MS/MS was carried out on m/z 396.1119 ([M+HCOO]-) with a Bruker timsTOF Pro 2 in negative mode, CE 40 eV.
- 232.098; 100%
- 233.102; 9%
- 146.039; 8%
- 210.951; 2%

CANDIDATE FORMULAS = C17H21NO5S (-1.0 ppm), C14H23Cl2F4N (-1.9 ppm), C15H18FN5O2S (-8.1 ppm), C15H24ClFNO3P (-8.4 ppm), C23H14FN3 (-9.9 ppm); 78 CHNOPSFCl formulas within 10 ppm
FORMULA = C17H21NO5S
SMILES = CCN(C(=O)Cc1coc2cc(OC)ccc12)C1CCS(=O)(=O)C1
